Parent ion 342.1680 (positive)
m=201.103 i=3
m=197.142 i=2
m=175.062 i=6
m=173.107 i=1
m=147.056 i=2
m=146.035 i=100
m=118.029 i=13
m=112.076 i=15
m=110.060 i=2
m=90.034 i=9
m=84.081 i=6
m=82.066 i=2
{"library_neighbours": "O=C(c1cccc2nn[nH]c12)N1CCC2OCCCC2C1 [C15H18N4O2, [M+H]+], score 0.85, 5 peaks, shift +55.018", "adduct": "[M+H]+", "neutral_mass": "341.1600", "formula": "C16H19N7O2", "rdbe": "11", "smiles": "CN(C)c1noc(C2CCN(C(=O)c3cccc4nn[nH]c34)CC2)n1", "instrument": "Bruker timsTOF Pro 2", "collision_energy": "40 eV", "ccs": "171.2"}
